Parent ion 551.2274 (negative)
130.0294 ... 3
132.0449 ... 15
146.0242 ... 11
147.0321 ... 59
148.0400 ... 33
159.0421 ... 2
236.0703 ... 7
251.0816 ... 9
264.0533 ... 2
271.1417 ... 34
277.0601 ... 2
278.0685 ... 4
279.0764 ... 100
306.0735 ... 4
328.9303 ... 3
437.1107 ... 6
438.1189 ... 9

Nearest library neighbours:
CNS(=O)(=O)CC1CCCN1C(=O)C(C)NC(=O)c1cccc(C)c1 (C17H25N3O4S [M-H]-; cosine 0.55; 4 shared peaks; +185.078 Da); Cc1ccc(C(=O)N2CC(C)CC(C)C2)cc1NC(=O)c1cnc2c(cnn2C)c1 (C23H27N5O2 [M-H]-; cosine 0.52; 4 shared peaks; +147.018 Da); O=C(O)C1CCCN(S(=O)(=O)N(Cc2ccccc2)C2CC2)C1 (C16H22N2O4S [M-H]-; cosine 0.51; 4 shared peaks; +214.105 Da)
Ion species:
[M-H]-
Give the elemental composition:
C30H31F3N4O3
Which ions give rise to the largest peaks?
279.0764 C16H11N2O3-, 271.1417 C14H18F3N2-, 148.0400 C8H6NO2-
Anyone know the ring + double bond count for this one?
16
Class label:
Benzenoids > Benzene and substituted derivatives > Anilides
Name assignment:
DDR1-IN-1
Top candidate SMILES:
C1(=O)Cc2cc(Oc3cc(NC(=O)c4ccc(CN5CCN(CC)CC5)c(C(F)(F)F)c4)ccc3C)ccc2N1
Which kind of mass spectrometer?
Orbitrap ID-X
Collision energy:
60% (normalized)
